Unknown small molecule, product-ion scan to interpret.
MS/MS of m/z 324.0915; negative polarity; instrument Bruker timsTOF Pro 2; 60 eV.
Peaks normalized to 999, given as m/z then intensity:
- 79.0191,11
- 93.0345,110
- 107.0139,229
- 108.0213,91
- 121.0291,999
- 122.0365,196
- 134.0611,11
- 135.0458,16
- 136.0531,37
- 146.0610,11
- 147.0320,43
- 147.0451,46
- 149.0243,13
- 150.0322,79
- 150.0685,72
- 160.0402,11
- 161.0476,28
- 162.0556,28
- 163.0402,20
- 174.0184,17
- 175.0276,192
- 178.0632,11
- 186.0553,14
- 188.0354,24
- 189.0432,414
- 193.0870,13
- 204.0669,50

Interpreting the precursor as [M-H]- gives M = 324.0915 + 1.0073, i.e. 325.0988 Da.
Formula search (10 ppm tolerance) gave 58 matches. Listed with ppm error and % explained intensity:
C13H13F2N5O3 +0.4 ppm, 100%
C14H17FN3O3P -1.2 ppm, 100%
C15H19NO5S +1.2 ppm, 100%
C9H20N5O4PS +4.4 ppm, 100%
The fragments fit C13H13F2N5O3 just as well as C15H19NO5S, but the true formula is C15H19NO5S (+1.2 ppm, RDBE 7).
Key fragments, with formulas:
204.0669 C11H10NO3-, loss of C4H8O2S
189.0432 C10H7NO3-, loss of C5H11O2S
175.0276 C9H5NO3-, loss of C6H13O2S
150.0685 C9H10O2-, loss of C6H8NO3S
150.0322 C8H6O3-, loss of C7H12NO2S
147.0451 C9H7O2-, loss of C6H11NO3S
122.0365 C7H6O2-, loss of C8H12NO3S
121.0291 C7H5O2-, loss of C8H13NO3S
93.0345 C6H5O-, loss of C9H13NO4S
Structure: CCOc1cc(C(=O)NC2(C(=O)O)CCSC2)ccc1OC (C15H19NO5S).
